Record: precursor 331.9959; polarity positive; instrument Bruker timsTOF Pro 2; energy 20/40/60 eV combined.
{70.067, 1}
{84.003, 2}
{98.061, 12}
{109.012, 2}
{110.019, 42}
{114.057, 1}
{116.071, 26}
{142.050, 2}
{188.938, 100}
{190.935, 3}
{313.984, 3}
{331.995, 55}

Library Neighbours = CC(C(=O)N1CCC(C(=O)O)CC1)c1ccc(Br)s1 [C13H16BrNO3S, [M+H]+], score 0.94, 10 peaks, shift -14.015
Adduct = [M+H]+
Formula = C12H14BrNO3S
Fragments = 188.938 C6H6BrS+; 116.071 C5H10NO2+; 110.019 C6H6S+
Groups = carboxylic acid; amide; pyrrolidine; thiophene; aryl bromide
Smiles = C(=O)(O)C1CCN(C(=O)C(C)c2ccc(Br)s2)C1
